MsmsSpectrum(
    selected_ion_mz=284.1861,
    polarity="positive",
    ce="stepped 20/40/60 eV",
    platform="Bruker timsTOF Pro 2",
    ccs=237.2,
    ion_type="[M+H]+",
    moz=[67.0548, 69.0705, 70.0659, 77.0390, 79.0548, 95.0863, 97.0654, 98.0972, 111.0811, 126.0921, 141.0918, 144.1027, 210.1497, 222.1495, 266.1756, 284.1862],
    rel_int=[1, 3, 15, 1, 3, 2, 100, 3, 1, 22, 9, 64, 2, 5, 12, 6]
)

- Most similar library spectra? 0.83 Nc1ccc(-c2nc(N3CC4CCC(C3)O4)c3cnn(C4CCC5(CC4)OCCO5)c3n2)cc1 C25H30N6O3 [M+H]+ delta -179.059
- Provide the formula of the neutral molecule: C15H25NO4
- Neutral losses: H2O (water) to 266.1756
- Name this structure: 3-[N-cyclopropyl-1-(2,4,5-trimethyloxolan-3-yl)formamido]-2-methylpropanoic acid
- Output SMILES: CC(CN(C(=O)C1C(C)OC(C)C1C)C1CC1)C(=O)O
